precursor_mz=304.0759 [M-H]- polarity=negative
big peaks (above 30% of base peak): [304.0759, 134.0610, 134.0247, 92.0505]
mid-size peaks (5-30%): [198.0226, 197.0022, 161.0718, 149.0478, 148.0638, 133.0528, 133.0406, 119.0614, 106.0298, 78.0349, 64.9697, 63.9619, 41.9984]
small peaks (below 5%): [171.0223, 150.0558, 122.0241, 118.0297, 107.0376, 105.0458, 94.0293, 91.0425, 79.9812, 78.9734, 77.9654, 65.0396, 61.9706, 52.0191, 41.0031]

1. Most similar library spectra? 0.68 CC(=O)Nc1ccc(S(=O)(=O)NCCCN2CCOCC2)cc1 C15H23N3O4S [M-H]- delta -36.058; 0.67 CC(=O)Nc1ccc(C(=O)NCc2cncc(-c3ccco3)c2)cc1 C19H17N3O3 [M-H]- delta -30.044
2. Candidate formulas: C14H15N3O3S (-0.8 ppm), C9H22Cl2N3O2P (+1.7 ppm), C7H21ClN5O2PS (-3.4 ppm), C9H15F4N3O2S (+3.5 ppm), C9H18F3N3OS2 (-3.8 ppm); 29 CHNOPSFCl formulas within 5 ppm
3. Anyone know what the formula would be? C14H15N3O3S
4. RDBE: 9
5. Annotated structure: CC(=O)Nc1ccc(S(=O)(=O)NCc2cccnc2)cc1
6. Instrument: Orbitrap ID-X, MSn scans merged into one pseudo-MS2
7. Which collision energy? NCE 20/40/45/60 merged
